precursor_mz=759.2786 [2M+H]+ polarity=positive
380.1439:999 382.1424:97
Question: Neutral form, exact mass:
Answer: 379.1354
Question: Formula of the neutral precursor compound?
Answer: C21H21N3O2S
Question: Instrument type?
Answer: Bruker timsTOF Pro 2
Question: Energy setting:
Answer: 20 eV
Question: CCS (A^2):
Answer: 276.7
